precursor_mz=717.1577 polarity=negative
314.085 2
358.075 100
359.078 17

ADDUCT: [2M-H]-
FORMULA: C18H17NO5S
PRECURSOR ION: C36H33N2O10S2-
SMILES: CS(=O)(=O)c1cccc(C(=O)N2Cc3ccccc3CC2C(=O)O)c1
INSTRUMENT: Bruker timsTOF Pro 2
COLLISION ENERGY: 20 eV
CCS: 249.7
